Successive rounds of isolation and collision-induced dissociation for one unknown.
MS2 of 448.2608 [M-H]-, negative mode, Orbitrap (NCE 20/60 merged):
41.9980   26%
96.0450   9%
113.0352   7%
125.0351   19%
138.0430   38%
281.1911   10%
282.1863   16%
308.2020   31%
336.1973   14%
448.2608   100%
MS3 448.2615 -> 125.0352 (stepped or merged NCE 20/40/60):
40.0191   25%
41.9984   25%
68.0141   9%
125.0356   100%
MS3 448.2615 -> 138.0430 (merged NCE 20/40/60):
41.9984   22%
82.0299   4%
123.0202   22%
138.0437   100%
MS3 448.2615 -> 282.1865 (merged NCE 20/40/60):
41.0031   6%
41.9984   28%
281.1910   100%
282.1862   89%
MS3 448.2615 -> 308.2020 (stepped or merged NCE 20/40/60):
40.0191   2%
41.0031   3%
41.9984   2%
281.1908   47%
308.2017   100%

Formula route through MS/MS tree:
C27H34N3O3- -(C22H29NO)-> C5H5N2O2-
C27H34N3O3- -(C21H28NO)-> C6H6N2O2-
C27H34N3O3- -(C8H10N2O2)-> C19H24NO-
C27H34N3O3- -(C6H8N2O2)-> C21H26NO-
{"formula": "C27H35N3O3", "smiles": "Cc1ccc(C23CC4CC(CC(C(=O)N5CCC6(CC5)NC(=O)N(C)C6=O)(C4)C2)C3)cc1C"}
